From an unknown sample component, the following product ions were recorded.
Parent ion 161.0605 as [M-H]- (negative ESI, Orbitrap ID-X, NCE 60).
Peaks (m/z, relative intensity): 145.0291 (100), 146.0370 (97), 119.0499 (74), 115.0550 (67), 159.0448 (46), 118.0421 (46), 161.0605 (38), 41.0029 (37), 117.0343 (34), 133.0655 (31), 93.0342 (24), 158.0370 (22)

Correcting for [M-H]-, the parent compound comes out at 161.0605 + 1.0073 = 162.0678 Da.
5 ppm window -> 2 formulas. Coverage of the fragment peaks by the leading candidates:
C10H10O2 -1.9 ppm, 100%
C5H11ClN4 +3.4 ppm, 0%
m/z 115.0550: C9H7- (C10H10O2); unassigned (C5H11ClN4).
Most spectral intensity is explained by C10H10O2; it sits at -1.9 ppm with RDBE 6.
Going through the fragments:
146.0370 C9H6O2-, loss of CH3
145.0291 C9H5O2-, loss of CH4
119.0499 C8H7O-, loss of C2H2O
118.0421 C8H6O-, loss of C2H3O
115.0550 C9H7-, loss of CH2O2
For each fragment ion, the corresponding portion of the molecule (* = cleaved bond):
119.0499 *CCc1c(*)cccc1O
118.0421 *CCc1c(*)cccc1O
Pretty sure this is 5-Hydroxy-1-tetralone, C10H10O2, SMILES c12c(O)cccc1C(=O)CCC2.
